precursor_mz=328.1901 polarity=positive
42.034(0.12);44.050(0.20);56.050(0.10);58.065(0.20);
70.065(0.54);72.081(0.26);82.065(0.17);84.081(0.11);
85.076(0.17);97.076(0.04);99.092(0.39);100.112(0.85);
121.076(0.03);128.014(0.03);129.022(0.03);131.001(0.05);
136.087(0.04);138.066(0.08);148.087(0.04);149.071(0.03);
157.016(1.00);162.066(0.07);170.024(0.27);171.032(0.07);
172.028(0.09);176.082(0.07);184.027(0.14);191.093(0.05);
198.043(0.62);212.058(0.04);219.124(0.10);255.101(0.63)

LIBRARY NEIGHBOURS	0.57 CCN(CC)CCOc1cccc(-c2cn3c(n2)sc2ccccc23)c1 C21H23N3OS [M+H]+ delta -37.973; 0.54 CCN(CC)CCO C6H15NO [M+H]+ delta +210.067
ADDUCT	[M+H]+
CANDIDATE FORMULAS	C15H26ClN5O (+0.7 ppm), C15H25F4NO2 (+2.1 ppm), C11H27FN5O3P (-2.2 ppm), C13H22FN7O2 (+2.8 ppm), C15H28F3NOS (-4.7 ppm); 16 CHNOPSFCl formulas within 5 ppm
FORMULA	C15H26ClN5O
NEUTRAL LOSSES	C4H11N (diethylamine) to 255.101
SMILES	CCN(CC)CCn1ncc(N2CCN(C)CC2)c(Cl)c1=O
INSTRUMENT	Orbitrap ID-X
COLLISION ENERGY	NCE 60
